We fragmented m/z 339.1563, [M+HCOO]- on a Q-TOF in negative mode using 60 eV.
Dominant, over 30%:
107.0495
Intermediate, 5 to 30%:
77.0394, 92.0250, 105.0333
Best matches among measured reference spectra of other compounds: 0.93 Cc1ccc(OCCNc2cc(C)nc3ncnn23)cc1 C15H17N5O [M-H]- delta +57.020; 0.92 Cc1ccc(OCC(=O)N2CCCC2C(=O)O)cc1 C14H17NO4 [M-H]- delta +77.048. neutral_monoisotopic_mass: 294.1580. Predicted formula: C15H22N2O4. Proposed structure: Cc1ccc(OCCNC(=O)N2CCOC(CO)C2)cc1.
